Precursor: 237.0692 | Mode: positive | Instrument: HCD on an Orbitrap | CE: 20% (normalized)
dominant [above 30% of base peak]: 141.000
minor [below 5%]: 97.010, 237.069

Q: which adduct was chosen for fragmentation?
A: [M+H]+
Q: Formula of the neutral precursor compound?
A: C11H12N2O2S
Q: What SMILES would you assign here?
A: n1(Cc2ccc(C(=O)O)s2)nc(C)cc1C
